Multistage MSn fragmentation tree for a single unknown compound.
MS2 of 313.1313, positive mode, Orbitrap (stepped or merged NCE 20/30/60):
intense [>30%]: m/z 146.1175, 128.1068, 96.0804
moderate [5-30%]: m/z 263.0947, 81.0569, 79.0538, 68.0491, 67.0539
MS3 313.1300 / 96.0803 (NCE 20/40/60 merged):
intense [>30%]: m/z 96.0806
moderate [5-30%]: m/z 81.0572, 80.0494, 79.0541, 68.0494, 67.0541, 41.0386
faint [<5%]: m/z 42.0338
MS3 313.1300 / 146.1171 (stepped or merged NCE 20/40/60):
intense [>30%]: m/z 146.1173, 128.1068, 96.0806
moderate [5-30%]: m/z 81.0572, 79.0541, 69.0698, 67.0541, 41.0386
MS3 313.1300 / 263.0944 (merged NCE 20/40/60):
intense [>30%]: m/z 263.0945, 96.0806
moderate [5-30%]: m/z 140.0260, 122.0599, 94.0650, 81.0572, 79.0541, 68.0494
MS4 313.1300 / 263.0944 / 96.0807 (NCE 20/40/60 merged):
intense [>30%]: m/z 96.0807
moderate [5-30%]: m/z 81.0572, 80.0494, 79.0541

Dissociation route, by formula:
C15H22ClN2O3+, minus C9H12ClNO3 gives C6H10N+
C15H22ClN2O3+, minus C8H6ClNO gives C7H16NO2+
C15H22ClN2O3+, minus CH6O2 gives C14H16ClN2O+, minus C8H6ClNO gives C6H10N+
1. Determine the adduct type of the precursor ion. [M+H]+
2. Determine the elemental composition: C15H21ClN2O3
3. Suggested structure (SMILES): COCC1(O)CCN(C(=O)Nc2ccc(Cl)cc2C)CC1
